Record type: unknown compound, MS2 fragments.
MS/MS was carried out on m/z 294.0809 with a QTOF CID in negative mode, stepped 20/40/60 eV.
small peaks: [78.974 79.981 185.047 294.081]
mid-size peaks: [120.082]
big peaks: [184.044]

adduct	[M-H]-
formula	C14H17NO4S
groups	carboxylic acid; sulfonamide; benzene ring
smiles	Cc1ccc(S(=O)(=O)NC2C=CC(C(=O)O)C2)cc1C
